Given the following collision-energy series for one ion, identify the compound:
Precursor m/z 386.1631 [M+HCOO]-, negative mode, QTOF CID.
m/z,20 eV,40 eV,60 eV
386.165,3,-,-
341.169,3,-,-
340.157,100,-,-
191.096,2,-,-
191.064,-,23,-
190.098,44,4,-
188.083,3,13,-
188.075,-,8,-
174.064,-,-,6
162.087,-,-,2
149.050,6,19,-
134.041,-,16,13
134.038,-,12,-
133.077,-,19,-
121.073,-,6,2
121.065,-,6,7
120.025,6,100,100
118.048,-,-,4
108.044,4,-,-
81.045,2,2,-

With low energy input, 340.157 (C18H19FN5O-) is the prominent product ion; with high energy input, 120.025 (C7H3FN-) is.
What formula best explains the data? C18H20FN5O. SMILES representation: CN1C(=O)CCC(NCc2ccc(C#N)c(F)c2)C1c1ccnn1C. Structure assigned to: 2-fluoro-4-({[(2R,3R)-1-methyl-2-(1-methyl-1H-pyrazol-5-yl)-6-oxopiperidin-3-yl]amino}methyl)benzonitrile.
